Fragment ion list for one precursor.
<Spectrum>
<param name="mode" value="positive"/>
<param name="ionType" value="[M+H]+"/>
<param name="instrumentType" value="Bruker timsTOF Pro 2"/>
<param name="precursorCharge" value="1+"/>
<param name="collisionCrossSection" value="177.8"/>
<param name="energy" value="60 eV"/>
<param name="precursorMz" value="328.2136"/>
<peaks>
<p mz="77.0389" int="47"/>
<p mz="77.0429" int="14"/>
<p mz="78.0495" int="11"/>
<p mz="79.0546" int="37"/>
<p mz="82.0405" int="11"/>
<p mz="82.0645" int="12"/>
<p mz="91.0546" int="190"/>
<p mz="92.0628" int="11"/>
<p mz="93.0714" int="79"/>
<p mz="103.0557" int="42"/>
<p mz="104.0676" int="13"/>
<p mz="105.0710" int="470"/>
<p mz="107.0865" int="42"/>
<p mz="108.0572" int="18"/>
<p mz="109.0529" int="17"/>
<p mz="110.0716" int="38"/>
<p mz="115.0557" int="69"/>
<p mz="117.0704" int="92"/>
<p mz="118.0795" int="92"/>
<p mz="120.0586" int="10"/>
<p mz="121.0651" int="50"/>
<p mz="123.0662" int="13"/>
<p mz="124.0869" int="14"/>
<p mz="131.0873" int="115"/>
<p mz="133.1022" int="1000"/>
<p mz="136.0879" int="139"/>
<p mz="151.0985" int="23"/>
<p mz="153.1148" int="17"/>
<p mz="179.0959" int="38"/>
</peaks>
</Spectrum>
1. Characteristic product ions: 91.0546 = benzyl/tropylium; 77.0389 = phenyl
2. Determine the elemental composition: C18H25N5O
3. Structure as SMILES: Cc1cc(C)c(CNC(=O)N2CCC(c3nnc[nH]3)CC2)c(C)c1
4. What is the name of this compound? 4-(4H-1,2,4-triazol-3-yl)-N-[(2,4,6-trimethylphenyl)methyl]piperidine-1-carboxamide
